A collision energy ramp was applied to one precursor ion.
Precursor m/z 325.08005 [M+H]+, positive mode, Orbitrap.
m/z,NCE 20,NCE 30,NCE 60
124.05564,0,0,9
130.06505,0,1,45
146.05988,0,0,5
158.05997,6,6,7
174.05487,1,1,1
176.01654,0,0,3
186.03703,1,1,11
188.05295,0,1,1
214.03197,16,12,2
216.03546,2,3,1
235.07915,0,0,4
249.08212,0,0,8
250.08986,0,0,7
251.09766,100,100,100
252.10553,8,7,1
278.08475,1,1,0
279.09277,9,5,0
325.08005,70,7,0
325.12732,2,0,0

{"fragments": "251.09766 C16H12FN2+; 214.03197 C12H8NOS+; 186.03703 C11H8NS+; 130.06505 C9H8N+", "formula": "C18H13FN2OS", "name": "3-(4-fluorophenyl)-2-(2-quinolinyl)-1,3-thiazolidin-4-one", "smiles": "O=C1CSC(c2ccc3ccccc3n2)N1c1ccc(F)cc1"}
